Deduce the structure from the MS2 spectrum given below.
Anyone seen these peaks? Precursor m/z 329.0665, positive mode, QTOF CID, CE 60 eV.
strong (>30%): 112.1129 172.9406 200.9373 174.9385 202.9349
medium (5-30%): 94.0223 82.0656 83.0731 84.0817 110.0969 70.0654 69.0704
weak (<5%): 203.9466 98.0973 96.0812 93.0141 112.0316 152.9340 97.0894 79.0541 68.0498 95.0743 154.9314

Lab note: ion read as [M+H]+, so M = 329.0665 - 1.0073 = 328.0592 Da.
Allowing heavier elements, C14H18BrFN2O fits at +1.7 ppm (RDBE 6).
Fragment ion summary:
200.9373 C7H3BrFO+, loss of C7H16N2
172.9406 C6H3BrF+, loss of C8H16N2O
112.1129 C7H14N+, loss of C7H5BrFNO
94.0223 C6H3F+, loss of C8H16BrN2O
84.0817 C5H10N+, loss of C9H9BrFNO; tetrahydropyridinium (piperidine type)
83.0731 C5H9N+, loss of C9H10BrFNO
82.0656 C5H8N+, loss of C9H11BrFNO
Structural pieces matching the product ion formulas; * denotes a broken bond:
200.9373 *C(=O)c1cc(F)ccc1Br
172.9406 *c1cc(F)ccc1Br
112.1129 *CC1CCN(C)CC1
94.0223 *c1ccc(F)cc1*
Conclusion: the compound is N(CC1CCN(C)CC1)C(=O)c1cc(F)ccc1Br, formula C14H18BrFN2O.
